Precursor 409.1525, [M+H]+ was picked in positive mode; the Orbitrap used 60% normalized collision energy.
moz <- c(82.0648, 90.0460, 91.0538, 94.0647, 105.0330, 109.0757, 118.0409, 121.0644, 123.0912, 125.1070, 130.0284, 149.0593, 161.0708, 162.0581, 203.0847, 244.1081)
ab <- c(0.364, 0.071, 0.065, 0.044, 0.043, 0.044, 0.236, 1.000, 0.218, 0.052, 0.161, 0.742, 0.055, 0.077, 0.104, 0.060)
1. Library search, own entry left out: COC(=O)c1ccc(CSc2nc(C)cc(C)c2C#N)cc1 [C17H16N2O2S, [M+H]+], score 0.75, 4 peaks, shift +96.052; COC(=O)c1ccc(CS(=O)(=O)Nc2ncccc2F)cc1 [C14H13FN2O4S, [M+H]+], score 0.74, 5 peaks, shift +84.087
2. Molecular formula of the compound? C18H24N4O5S
3. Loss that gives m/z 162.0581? C12H13N3O3
4. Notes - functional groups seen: ester; methoxy; sulfonamide; benzene ring; piperidine
5. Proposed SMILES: COC(=O)c1ccc(Cn2nc(C3CCN(S(C)(=O)=O)CC3)n(C)c2=O)cc1
